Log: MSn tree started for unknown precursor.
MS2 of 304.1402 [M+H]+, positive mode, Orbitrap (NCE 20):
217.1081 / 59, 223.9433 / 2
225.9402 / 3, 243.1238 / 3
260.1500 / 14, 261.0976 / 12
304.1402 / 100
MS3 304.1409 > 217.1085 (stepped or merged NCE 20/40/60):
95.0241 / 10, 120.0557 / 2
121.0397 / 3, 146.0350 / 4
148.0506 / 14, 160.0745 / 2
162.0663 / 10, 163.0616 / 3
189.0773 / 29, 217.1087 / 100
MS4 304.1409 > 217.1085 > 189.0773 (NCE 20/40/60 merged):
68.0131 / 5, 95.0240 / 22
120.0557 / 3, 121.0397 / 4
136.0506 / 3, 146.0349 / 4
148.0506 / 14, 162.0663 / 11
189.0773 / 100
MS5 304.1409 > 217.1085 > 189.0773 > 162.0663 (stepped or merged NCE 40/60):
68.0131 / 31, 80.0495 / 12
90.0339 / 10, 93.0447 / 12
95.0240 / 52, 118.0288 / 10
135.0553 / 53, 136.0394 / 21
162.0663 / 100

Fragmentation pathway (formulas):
C14H18N5O3+ -(C3H5NO2)-> C11H13N4O+ -(C2H4)-> C9H9N4O+ -(CHN)-> C8H8N3O+
{"formula": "C14H17N5O3", "smiles": "CCn1cc(C(=O)O)c(=O)c2cnc(N3CCNCC3)nc21", "name": "pipemidic acid"}
